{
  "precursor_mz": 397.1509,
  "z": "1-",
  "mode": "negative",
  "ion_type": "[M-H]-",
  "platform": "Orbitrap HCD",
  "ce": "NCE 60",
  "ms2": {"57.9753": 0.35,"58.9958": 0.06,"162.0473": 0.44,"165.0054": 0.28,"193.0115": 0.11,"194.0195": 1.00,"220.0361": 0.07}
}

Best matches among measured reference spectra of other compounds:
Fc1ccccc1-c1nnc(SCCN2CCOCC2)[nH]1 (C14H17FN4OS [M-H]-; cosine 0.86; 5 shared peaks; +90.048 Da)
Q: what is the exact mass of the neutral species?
398.1577
Formula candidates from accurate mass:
C21H23FN4OS (+1.3 ppm), C10H23ClF4N8O2 (+3.3 ppm), C14H27ClF4N2O4 (-3.4 ppm); 63 CHNOPSFCl formulas within 5 ppm
Molecular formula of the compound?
C21H23FN4OS
In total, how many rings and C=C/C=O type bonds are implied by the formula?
12
Resolved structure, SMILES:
c1cccc(CCC(C)NC(=O)C(C)Sc2n[nH]c(-c3ccccc3F)n2)c1
